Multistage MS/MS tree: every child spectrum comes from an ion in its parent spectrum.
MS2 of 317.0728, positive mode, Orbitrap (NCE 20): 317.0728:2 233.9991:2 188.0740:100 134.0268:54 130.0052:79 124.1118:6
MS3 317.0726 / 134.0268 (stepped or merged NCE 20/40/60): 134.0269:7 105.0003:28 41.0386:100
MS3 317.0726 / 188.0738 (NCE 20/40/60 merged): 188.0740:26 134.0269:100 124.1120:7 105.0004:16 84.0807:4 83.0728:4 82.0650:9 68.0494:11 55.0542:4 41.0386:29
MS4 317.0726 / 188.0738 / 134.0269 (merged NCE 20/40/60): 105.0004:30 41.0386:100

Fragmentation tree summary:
C13H18ClN2O3S+, minus C9H10ClNO gives C4H8NO2S+
C13H18ClN2O3S+, minus C5H4ClNO gives C8H14NO2S+, minus C4H6 gives C4H8NO2S+
Adduct	[M+H]+
Formula	C13H17ClN2O3S
Smiles	O=S(=O)(C1CC1)N1CCC(Oc2ccncc2Cl)CC1
